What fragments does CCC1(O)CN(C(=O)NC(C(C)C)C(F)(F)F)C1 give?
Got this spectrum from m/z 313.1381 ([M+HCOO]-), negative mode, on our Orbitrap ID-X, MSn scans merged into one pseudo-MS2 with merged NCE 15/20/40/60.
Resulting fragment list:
less abundant, 5-30% at m/z 100.077	267.132.
abundant, >30% at m/z 44.998.
